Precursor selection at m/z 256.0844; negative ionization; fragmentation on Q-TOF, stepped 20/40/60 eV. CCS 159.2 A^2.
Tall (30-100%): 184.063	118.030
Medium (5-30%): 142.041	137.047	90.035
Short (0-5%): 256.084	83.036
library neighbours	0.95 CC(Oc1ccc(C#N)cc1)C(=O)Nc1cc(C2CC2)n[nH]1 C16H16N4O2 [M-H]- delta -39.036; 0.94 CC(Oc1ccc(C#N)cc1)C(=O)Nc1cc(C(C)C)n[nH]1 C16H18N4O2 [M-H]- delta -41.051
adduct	[M-H]-
candidate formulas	C12H11N5O2 (+1.6 ppm), C8H16FNO7 (+2.3 ppm), C11H15NO6 (+6.8 ppm), C7H17FN3O4P (-9.3 ppm); 18 CHNOPSFCl formulas within 10 ppm
formula	C12H11N5O2
smiles	CC(Oc1ccc(C#N)cc1)C(=O)Nc1nnc[nH]1
